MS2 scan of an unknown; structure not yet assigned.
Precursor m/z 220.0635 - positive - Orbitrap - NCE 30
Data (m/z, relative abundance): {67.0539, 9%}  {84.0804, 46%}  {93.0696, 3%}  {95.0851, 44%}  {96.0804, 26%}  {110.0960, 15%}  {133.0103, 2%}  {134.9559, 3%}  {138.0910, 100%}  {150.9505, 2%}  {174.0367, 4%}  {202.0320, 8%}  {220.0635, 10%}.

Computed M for [M+H]+: 220.0635 - 1.0073 = 219.0562
Within 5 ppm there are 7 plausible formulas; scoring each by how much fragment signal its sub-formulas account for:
C11H10ClN3 -0.5 ppm, 49%
C8H13NO4S -1.4 ppm, 92%
C6H7F2N5O2 -2.5 ppm, 5%
C9H14FNS2 +4.8 ppm, 54%
C7H11FN3O2P -4.9 ppm, 54%
Result: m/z 138.0910 explained (C8H12NO+, C8H13NO4S); not explained (C9H14FNS2).
Fragment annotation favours C8H13NO4S, with a -1.4 ppm error and RDBE of 3.
Diagnostic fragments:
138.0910 C8H12NO+, loss of H2O3S
110.0960 C7H12N+, loss of CH2O4S
96.0804 C6H10N+, loss of C2H4O4S
95.0851 C7H11+, loss of CH3NO4S
93.0696 C7H9+, loss of CH5NO4S
84.0804 C5H10N+, loss of C3H4O4S
67.0539 C5H7+, loss of C3H7NO4S
Bond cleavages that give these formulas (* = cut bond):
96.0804 *CC1(C)CCCN1*
84.0804 *N1CCCC1(*)C
The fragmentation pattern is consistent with C(=O)(O)C1CC2(C)CCCN2S1(=O)=O, formula C8H13NO4S.
Alternative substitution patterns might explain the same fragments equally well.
